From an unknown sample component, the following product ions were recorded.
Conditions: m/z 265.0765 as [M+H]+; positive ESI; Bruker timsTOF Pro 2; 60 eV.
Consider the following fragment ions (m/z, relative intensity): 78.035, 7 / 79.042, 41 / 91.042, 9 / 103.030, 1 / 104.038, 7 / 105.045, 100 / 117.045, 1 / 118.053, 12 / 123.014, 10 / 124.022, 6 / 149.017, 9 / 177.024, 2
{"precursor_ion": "C11H13N4O2S+", "formula": "C11H12N4O2S", "smiles": "COC(=O)C(C)Sc1n[nH]c(-c2cccnc2)n1"}
